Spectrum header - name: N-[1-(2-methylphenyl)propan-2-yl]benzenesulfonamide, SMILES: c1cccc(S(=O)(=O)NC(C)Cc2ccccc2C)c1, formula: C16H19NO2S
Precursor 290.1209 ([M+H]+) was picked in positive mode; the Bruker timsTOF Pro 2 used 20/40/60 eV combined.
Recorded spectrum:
mz_values: [77.039,79.055,103.055,105.070,133.102]
intensity_values: [80,57,54,1000,257]
Ion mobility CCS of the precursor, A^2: 170.4
